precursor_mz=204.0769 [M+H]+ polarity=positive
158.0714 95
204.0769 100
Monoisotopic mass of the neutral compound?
203.0695
Which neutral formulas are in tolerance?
C10H9N3O2 (+0.7 ppm), C7H13ClF3N (+3.8 ppm), C5H12F3N3S (-3.8 ppm), C7H10FN3O3 (-4.9 ppm), C5H10ClN7 (+4.9 ppm)
What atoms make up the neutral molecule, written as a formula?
C10H9N3O2
Double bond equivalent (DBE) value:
8
Top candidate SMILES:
c1ccc2c(NCC(=O)O)ncnc2c1
MS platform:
Orbitrap ID-X
CE:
NCE 20%
